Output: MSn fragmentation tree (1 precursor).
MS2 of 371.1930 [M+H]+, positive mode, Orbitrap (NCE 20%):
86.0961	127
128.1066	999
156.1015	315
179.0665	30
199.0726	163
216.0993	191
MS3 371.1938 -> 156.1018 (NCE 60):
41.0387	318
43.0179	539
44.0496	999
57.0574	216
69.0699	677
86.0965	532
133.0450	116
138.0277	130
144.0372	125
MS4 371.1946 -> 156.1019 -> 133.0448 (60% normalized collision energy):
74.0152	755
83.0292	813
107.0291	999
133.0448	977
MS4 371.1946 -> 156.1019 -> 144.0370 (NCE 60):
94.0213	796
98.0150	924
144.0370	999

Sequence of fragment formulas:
C19H26F3N2O2+ -(C11H12F3N)-> C8H14NO2+
- Elemental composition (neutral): C19H25F3N2O2
- Resolved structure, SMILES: C(C)(CC)C(NC(C)=O)C(=O)NC1CC(c2ccc(C(F)(F)F)cc2)C1
